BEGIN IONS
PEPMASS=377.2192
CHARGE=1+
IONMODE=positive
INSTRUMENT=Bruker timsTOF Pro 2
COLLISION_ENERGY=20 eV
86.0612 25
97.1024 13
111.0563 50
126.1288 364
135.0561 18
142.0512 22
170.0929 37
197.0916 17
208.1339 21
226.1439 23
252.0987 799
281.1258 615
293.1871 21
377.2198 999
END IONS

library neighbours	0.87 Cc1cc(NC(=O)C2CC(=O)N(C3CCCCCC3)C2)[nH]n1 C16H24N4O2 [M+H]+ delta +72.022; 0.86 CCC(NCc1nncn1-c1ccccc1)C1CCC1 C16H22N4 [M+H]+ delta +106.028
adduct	[M+H]+
formula	C19H28N4O4
fragments	281.1258 C12H17N4O4+; 252.0987 C11H14N3O4+; 170.0929 C7H12N3O2+; 126.1288 C8H16N+; 111.0563 C5H7N2O+
smiles	Cc1nnc(C2CC(O)CN2C(=O)C2CC(=O)N(C3CCC(C)CC3)C2)o1
